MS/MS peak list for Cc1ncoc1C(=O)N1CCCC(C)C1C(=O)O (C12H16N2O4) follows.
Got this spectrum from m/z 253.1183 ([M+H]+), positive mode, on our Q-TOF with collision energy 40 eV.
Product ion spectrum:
{110.0241, 100}; {82.0298, 63}; {98.0966, 7}
